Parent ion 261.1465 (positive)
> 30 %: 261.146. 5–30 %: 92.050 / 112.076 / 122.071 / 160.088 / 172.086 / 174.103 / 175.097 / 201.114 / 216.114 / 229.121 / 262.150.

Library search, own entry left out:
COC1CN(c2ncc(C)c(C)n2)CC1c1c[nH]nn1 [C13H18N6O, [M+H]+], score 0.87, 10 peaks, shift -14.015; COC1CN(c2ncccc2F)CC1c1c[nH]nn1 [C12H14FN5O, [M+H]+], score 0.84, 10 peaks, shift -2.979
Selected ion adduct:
[M+H]+
Theoretical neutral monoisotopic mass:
260.1386
Candidate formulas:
C14H19F3O (+1.6 ppm), C12H16N6O (+2.6 ppm), C6H18F2N6O3 (-6.2 ppm), C11H20N2O5 (+7.7 ppm); 13 CHNOPSFCl formulas within 10 ppm
Formula:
C12H16N6O
Suggested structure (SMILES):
COC1CN(c2nccc(C)n2)CC1c1c[nH]nn1
Molecule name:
2-[(3S,4S)-3-methoxy-4-(1H-1,2,3-triazol-4-yl)pyrrolidin-1-yl]-4-methylpyrimidine
Instrument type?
Bruker timsTOF Pro 2
Energy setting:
20 eV
Collision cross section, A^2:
159.4
